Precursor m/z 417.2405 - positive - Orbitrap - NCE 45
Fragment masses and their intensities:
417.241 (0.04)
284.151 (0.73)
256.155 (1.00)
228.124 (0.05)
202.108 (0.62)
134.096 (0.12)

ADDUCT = [M+H]+
NEUTRAL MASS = 416.2325
FORMULA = C24H28N6O
GROUPS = amide; benzene ring; piperidine; pyrazole; pyrimidine
SMILES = Cc1cc(C)n(-c2ccnc(N3CCC(C(=O)N4CCc5ccccc5C4)CC3)n2)n1
NAME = 2-{1-[4-(3,5-DIMETHYL-1H-PYRAZOL-1-YL)PYRIMIDIN-2-YL]PIPERIDINE-4-CARBONYL}-1,2,3,4-TETRAHYDROISOQUINOLINE
